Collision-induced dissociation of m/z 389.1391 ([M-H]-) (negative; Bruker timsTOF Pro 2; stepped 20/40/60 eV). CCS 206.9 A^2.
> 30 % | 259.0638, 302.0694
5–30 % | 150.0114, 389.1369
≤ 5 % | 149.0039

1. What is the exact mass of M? 390.1459
2. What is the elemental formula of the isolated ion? C19H22ClN4O3-
3. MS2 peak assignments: 302.0694 C15H13ClN3O2-; 259.0638 C14H12ClN2O-; 150.0114 C8H5ClN-
4. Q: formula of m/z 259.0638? C14H12ClN2O-
5. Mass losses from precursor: C4H9NO (morpholine) to 302.0694
6. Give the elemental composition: C19H23ClN4O3
7. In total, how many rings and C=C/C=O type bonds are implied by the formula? 10
8. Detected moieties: amide; urea; benzene ring; indole; piperidine; morpholine; aryl chloride
9. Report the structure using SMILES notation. [nH]1c(C(=O)N2CCC(NC(=O)N3CCOCC3)CC2)cc2ccc(Cl)cc12
